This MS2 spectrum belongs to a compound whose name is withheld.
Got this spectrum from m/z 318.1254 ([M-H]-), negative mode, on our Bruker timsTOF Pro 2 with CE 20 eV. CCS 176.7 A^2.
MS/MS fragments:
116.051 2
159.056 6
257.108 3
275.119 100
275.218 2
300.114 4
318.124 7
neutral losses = H2O (water) to 300.114; CHNO (isocyanic acid) to 275.119
formula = C19H17N3O2
groups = amide; benzene ring; indole
smiles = NC(=O)C1c2ccccc2CCN1C(=O)c1cc2ccccc2[nH]1
